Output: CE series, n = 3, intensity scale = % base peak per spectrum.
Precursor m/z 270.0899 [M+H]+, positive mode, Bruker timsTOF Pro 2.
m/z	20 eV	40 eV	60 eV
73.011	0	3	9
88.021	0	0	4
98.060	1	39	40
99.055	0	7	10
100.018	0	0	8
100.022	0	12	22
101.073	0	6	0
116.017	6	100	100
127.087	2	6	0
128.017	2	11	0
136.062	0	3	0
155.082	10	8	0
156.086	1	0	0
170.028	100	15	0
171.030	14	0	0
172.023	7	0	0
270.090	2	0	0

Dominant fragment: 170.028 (C7H8NO2S+) at low energy, 116.017 (C4H6NOS+) at high energy.
Fragments: 170.028 C7H8NO2S+; 155.082 C7H11N2O2+; 128.017 C5H6NOS+; 116.017 C4H6NOS+; 100.022 C4H6NS+; 99.055 C4H7N2O+; 98.060 C5H8NO+
Formula: C11H15N3O3S
Smiles: Cc1csc(=O)n1CCC(=O)N1CCNC(=O)C1
